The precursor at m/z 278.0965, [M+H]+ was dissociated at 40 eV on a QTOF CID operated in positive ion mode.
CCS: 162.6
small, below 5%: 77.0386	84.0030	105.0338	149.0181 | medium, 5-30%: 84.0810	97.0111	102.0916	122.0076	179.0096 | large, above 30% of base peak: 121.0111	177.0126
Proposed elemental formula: C13H15N3O2S
Fragment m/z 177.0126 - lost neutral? C5H11NO
Groups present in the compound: amide; alcohol; pyrrolidine; thiophene; pyrazole
2D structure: O=C(c1cc(-c2cccs2)n[nH]1)N1CCCC1CO
Q: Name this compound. {1-[3-(thiophen-2-yl)-1H-pyrazole-5-carbonyl]pyrrolidin-2-yl}methanol
